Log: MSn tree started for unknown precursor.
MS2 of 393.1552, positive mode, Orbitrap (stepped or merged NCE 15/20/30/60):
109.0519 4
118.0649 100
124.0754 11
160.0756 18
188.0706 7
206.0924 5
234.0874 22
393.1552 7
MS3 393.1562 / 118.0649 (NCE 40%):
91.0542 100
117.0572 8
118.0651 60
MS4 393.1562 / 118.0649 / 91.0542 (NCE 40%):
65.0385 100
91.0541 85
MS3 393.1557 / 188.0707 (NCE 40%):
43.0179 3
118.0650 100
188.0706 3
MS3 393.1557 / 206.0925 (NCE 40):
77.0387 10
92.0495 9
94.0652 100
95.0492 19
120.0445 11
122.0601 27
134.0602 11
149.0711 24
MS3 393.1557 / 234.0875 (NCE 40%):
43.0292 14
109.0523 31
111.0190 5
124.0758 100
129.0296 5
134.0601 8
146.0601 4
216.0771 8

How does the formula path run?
C21H21N4O4+, minus C13H13N3O4 gives C8H8N+, minus CHN gives C7H7+
C21H21N4O4+, minus C11H9NO2 gives C10H12N3O2+
C21H21N4O4+, minus C10H9NO gives C11H12N3O3+
The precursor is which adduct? [M+H]+. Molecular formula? C21H20N4O4. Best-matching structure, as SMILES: COc1ccccc1NC(=O)Cc1noc(C2Cc3ccccc3N2C(C)=O)n1.
